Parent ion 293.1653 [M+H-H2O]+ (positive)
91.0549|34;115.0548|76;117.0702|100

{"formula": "C19H22N2O2", "precursor_ion": "C19H21N2O+", "fragments": "117.0702 C9H9+, 115.0548 C9H7+, 91.0549 C7H7+", "name": "[4-(prop-1-yn-1-yl)phenyl]methyl 3-(1,3,5-trimethyl-1H-pyrazol-4-yl)propanoate", "smiles": "CC#Cc1ccc(COC(=O)CCc2c(C)nn(C)c2C)cc1", "instrument": "Bruker timsTOF Pro 2", "collision_energy": "60 eV", "ccs": "166.4"}
